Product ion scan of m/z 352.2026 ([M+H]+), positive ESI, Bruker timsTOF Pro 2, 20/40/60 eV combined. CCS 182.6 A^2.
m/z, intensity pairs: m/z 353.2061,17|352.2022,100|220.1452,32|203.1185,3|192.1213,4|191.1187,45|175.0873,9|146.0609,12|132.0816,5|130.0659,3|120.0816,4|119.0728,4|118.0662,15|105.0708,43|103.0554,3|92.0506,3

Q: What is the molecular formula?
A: C21H25N3O2
Q: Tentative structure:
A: CCN1C(=O)CC(CNC(=O)Cc2ccccc2C)C1c1cccnc1
